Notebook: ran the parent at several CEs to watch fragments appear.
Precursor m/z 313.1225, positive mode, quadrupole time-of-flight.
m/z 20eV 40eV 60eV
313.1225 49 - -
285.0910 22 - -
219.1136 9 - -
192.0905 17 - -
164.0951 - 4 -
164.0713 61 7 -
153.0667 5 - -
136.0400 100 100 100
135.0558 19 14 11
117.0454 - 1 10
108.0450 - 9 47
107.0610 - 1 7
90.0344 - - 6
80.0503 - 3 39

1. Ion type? [M+H]+
2. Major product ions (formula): 285.0910 C12H17N2O4S+; 192.0905 C10H12N2O2+; 164.0713 C9H10NO2+; 136.0400 C7H6NO2+; 135.0558 C7H7N2O+; 108.0450 C6H6NO+; 80.0503 C5H6N+
3. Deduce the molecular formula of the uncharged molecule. C14H20N2O4S
4. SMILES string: C1(C)(NC(=O)c2ccc(C)nc2OCC)CCS(=O)(=O)C1
